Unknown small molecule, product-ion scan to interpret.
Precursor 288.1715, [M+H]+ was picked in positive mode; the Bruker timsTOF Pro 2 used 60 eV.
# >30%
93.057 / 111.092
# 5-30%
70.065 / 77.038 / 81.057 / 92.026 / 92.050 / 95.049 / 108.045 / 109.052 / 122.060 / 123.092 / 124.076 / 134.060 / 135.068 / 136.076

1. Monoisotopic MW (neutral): 287.1634
2. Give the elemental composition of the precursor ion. C16H22N3O2+
3. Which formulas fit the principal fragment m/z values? 124.076 C7H10NO+; 111.092 C6H11N2+; 93.057 C6H7N+
4. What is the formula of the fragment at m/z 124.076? C7H10NO+
5. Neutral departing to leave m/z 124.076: C9H12N2O
6. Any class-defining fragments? 77.038 = phenyl
7. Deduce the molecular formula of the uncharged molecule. C16H21N3O2
8. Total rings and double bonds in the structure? 8
9. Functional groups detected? amide; methoxy; benzene ring; pyrazole
10. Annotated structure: COc1ccc(NC(=O)CCn2nc(C)c(C)c2C)cc1
